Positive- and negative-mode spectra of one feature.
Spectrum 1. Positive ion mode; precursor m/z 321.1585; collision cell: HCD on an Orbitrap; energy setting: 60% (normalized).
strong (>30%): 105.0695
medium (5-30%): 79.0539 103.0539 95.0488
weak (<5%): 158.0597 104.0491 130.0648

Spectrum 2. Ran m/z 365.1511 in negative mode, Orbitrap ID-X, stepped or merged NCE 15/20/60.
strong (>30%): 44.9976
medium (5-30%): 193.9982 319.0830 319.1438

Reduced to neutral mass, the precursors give 320.1512 from 321.1585 as [M+H]+, 320.1529 from 365.1511 as [M+HCOO]-.
State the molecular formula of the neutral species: C20H20N2O2
Label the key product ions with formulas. from the [M+H]+ precursor, 158.0597 C10H8NO+; 105.0695 C8H9+; 103.0539 C8H7+; 79.0539 C6H7+
Tentative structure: C(NC(=O)CCc1conc1-c1ccccc1)c1ccccc1C
Which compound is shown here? N-[(2-METHYLPHENYL)METHYL]-3-(3-PHENYL-1,2-OXAZOL-4-YL)PROPANAMIDE
